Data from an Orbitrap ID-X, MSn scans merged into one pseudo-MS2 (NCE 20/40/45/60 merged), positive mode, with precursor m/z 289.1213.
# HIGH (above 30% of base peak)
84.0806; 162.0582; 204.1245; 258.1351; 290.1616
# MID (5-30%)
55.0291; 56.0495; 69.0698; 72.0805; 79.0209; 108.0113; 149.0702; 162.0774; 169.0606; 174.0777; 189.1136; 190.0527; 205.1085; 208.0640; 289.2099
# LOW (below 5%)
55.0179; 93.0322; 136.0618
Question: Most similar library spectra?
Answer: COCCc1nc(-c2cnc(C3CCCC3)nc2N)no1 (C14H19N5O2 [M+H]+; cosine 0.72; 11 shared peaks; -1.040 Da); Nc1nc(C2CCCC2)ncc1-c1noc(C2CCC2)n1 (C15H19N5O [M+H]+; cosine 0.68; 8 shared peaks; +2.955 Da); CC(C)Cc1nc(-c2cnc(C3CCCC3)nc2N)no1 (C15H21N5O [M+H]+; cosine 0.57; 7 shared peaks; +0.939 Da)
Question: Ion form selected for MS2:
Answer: [M+H-H2O]+
Question: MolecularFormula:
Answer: C12H22N2O5S
Question: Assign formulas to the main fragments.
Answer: 190.0527 C7H12NO3S+; 162.0582 C6H12NO2S+; 149.0702 C8H9N2O+; 84.0806 C5H10N+; 72.0805 C4H10N+
Question: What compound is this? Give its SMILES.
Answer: O=S(C)(=O)N1CCC(C(=O)N(CCC)CC(=O)O)CC1
